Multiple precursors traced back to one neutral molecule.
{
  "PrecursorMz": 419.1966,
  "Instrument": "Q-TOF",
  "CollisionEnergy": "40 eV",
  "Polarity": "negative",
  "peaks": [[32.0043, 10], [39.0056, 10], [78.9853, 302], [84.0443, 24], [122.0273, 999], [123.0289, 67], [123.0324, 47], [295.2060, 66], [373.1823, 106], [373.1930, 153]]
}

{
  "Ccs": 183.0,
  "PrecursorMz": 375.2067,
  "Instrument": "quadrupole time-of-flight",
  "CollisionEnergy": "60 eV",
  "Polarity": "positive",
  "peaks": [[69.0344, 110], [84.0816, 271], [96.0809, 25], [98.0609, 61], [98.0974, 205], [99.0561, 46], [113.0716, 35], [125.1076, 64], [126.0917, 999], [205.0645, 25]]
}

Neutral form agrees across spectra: 374.1984 from 419.1966 as [M+HCOO]-, 374.1994 from 375.2067 as [M+H]+.
MolecularFormula: C16H30N4O4S
Major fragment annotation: from the [M+HCOO]- precursor, 373.1930 C16H29N4O4S-, 122.0273 C3H8NO2S-, 78.9853 CH3O2S-
Deduced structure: CCN(C1CCN(C(=O)NC(C)CN2CCCC2=O)CC1)S(C)(=O)=O
